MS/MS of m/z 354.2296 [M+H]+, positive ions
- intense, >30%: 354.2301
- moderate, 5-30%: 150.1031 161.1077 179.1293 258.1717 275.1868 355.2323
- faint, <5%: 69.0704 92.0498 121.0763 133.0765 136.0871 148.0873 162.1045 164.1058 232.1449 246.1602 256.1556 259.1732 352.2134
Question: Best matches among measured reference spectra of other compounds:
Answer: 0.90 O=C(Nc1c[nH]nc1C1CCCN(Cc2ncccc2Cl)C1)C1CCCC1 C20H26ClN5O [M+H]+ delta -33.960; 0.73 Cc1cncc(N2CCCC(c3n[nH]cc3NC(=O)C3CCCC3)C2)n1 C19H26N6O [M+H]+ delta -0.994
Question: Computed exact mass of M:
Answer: 353.2216
Question: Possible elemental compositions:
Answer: C12H29ClFN9 (+1.3 ppm), C20H27N5O (+2.2 ppm), C16H35NO5S (-3.6 ppm), C17H33F2NO2S (+6.6 ppm), C18H37Cl2NO (-8.2 ppm); 22 CHNOPSFCl formulas within 10 ppm
Question: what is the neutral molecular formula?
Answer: C20H27N5O
Question: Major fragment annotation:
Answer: 275.1868 C15H23N4O+; 258.1717 C14H20N5+; 179.1293 C9H15N4+; 162.1045 C9H12N3+; 161.1077 C10H13N2+; 150.1031 C8H12N3+; 121.0763 C7H9N2+; 92.0498 C6H6N+
Question: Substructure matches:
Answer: amide, tertiary amine, pyridine, piperidine, pyrazole
Question: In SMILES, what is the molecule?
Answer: O=C(Nc1c[nH]nc1C1CCCN(Cc2ccccn2)C1)C1CCCC1
Question: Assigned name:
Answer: N-(3-{1-[(pyridin-2-yl)methyl]piperidin-3-yl}-1H-pyrazol-4-yl)cyclopentanecarboxamide
Question: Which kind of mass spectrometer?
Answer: Bruker timsTOF Pro 2
Question: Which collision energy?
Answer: 20/40/60 eV combined
Question: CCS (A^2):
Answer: 190.1
